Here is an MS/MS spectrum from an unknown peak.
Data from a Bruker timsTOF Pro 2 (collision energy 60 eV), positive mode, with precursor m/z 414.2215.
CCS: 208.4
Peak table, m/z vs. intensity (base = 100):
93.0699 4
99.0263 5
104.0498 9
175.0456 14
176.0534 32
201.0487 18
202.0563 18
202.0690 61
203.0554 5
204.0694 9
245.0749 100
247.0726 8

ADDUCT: [M+H]+
FORMULA: C23H31N3O2S
SMILES: Cc1nc(-c2ccccc2)sc1C(C)NC(=O)N1CC(O)CC1C1CCCCC1
